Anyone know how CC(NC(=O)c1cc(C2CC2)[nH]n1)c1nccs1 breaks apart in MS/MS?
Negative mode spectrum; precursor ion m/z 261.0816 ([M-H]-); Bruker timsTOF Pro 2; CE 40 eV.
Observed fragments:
{"peakList": {"83.991": [999, "C3H2NS-"], "107.061": [592, "C6H7N2-"], "176.084": [107, "C9H10N3O-"], "188.072": 71}}
